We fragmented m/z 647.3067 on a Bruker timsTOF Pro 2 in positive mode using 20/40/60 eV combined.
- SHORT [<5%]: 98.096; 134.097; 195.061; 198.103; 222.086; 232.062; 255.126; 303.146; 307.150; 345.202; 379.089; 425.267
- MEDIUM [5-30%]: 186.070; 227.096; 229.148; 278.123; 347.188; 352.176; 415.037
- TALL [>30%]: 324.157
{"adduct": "[2M+H]+", "formula": "C16H17N7O", "smiles": "Cn1cnc(-c2ccc(C(=O)Nc3nnc4n3CCCC4)cc2)n1"}
